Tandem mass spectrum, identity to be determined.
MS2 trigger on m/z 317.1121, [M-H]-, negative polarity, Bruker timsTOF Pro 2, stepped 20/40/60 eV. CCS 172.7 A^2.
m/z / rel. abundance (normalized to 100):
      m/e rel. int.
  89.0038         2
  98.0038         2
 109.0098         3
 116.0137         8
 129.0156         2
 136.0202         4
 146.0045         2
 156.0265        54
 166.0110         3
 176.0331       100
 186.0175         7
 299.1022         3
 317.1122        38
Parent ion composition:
C14H16F3N2O3-
In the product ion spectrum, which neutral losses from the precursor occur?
H2O (water) to 299.1022
Which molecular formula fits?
C14H17F3N2O3
Calc. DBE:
6
Q: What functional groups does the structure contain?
amide; phenol; benzene ring; trifluoromethyl
2D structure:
CC(C)(C)C(=O)NCC(=O)Nc1cc(C(F)(F)F)ccc1O
